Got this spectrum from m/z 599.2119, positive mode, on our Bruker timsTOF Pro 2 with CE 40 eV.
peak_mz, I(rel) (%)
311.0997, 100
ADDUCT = [2M+Na]+
FORMULA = C15H16N2O4
